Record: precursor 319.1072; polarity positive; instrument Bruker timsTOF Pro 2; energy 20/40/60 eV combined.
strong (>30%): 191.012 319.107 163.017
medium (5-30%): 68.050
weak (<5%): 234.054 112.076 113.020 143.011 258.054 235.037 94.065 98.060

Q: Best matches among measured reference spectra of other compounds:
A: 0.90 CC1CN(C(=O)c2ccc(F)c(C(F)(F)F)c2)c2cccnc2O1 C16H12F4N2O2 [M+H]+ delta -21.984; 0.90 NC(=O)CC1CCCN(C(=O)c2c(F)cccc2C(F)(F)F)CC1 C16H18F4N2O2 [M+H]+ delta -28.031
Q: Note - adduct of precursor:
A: [M+H]+
Q: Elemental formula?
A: C14H14F4N2O2
Q: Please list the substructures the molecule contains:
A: amide, secondary amine, benzene ring, morpholine, pyrrolidine, trifluoromethyl, aryl fluoride
Q: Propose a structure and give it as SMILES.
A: O=C(c1cccc(C(F)(F)F)c1F)N1CCOC2CNCC21
